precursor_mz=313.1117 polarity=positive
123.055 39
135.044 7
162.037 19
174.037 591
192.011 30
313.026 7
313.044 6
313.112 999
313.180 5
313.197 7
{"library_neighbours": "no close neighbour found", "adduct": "[M+H]+", "formula": "C16H16N4OS", "fragments": "174.037 C10H8NS+; 123.055 C6H7N2O+", "smiles": "Cc1cc(C(=O)NCc2cccnc2-c2ccsc2)n(C)n1", "instrument": "Orbitrap ID-X", "collision_energy": "NCE 20%"}
